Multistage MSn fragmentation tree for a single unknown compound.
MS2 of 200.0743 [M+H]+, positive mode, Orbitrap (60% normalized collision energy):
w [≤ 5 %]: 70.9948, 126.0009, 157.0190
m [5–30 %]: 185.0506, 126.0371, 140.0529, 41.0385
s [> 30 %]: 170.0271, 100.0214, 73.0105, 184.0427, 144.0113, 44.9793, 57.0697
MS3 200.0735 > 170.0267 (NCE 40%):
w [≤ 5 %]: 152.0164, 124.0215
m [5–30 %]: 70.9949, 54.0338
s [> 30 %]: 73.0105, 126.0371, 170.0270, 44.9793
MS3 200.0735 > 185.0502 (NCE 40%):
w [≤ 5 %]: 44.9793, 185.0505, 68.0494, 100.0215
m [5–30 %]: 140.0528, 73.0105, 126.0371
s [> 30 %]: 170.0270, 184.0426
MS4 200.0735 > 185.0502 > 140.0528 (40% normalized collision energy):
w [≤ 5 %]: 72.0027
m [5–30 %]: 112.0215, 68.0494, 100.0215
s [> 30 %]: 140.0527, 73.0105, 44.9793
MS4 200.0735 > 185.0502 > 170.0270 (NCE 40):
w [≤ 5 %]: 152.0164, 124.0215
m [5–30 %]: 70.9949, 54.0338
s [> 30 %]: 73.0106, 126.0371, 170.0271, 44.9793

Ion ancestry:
C9H14NO2S+ -(C2H6)-> C7H8NO2S+
C9H14NO2S+ -(CH3)-> C8H11NO2S+ -(CHO2)-> C7H10NS+
C9H14NO2S+ -(CH3)-> C8H11NO2S+ -(CH3)-> C7H8NO2S+
FORMULA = C9H13NO2S
SMILES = Cc1nc(C(C)(C)C)sc1C(=O)O
